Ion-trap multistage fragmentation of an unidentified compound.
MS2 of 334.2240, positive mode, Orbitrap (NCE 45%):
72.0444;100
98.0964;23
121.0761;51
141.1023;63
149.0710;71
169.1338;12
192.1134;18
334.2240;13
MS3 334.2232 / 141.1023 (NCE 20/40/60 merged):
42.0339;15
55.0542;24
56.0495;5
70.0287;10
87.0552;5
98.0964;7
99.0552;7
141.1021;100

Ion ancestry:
C17H28N5O2+, minus C10H15N3O gives C7H13N2O+
Question: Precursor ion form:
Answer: [M+H]+
Question: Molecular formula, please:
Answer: C17H27N5O2
Question: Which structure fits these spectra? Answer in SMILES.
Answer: CN(C)C(=O)N1CCN(C(=O)C2CCn3cncc3C2)C(C)(C)C1
